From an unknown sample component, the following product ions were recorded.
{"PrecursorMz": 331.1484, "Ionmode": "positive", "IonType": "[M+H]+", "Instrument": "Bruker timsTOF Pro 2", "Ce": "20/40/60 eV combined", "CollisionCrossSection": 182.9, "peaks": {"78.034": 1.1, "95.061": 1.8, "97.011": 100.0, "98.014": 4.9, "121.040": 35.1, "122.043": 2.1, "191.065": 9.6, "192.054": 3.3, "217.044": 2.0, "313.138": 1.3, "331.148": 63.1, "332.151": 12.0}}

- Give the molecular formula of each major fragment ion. 191.065 C10H11N2S+; 121.040 C6H5N2O+; 97.011 C5H5S+
- Which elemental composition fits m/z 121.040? C6H5N2O+
- Chemical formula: C18H22N2O2S
- Unsaturation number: 9
- Which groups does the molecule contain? amide; pyridine; thiophene
- Structural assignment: CC(C)C1OCCC1C(=O)N(Cc1ccsc1)c1cccnc1
